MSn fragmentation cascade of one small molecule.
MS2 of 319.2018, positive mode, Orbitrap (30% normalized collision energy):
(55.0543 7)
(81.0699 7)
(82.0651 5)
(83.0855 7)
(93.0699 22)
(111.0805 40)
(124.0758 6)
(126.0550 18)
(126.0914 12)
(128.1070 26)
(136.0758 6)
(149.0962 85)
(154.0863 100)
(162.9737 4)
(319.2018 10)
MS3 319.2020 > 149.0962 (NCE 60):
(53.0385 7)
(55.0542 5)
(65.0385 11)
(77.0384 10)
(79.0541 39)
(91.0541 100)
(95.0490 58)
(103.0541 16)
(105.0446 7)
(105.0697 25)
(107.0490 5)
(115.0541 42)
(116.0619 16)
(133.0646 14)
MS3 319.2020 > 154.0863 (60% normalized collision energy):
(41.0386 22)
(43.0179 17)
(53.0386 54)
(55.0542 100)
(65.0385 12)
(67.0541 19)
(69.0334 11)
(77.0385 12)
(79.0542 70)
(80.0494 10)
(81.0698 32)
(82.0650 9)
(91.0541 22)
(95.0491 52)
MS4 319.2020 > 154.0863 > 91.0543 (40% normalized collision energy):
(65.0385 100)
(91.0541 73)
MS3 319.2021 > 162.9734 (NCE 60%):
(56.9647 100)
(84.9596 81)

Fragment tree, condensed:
C18H27N2O3+ -(C8H14N2O2)-> C10H13O+
C18H27N2O3+ -(C10H15NO)-> C8H12NO2+ -(CH5NO2)-> C7H7+
1. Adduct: [M+H]+
2. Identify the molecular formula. C18H26N2O3
3. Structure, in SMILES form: Cc1cc(CCNC(=O)N2CCC3(CCOC3)C2)cc(C)c1O
